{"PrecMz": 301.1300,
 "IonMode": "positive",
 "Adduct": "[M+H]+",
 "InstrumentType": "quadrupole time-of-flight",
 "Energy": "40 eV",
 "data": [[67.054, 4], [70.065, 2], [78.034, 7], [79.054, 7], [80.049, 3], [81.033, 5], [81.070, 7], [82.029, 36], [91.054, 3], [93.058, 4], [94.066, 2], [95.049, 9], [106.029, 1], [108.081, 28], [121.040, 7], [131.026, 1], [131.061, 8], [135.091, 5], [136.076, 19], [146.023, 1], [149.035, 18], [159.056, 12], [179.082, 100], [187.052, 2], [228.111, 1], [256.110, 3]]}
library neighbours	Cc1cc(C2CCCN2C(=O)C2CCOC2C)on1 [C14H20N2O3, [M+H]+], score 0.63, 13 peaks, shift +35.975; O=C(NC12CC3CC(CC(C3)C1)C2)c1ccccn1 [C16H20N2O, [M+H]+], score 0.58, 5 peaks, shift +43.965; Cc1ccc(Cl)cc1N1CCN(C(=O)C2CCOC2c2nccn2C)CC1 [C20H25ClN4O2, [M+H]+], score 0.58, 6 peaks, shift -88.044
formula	C15H16N4O3
fragments	179.082 C9H11N2O2+, 149.035 C7H5N2O2+, 136.076 C8H10NO+, 108.081 C7H10N+, 82.029 C4H4NO+
groups	amide; pyridine; pyrrolidine
smiles	Cc1cc(C2CCCN2C(=O)c2ccc(C(N)=O)nc2)on1
name	5-[2-(3-methyl-1,2-oxazol-5-yl)pyrrolidine-1-carbonyl]pyridine-2-carboxamide
